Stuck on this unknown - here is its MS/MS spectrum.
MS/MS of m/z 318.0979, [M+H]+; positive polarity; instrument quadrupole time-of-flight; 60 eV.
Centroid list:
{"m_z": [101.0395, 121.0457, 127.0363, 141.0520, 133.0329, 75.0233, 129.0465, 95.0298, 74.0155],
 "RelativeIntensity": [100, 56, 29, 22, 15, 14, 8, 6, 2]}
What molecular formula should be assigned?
C14H17F2NO3S
Connectivity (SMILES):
O=C(CCc1cc(F)ccc1F)NCC1CCS(=O)(=O)C1
Proper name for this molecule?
3-(2,5-difluorophenyl)-N-[(1,1-dioxo-1lambda6-thiolan-3-yl)methyl]propanamide
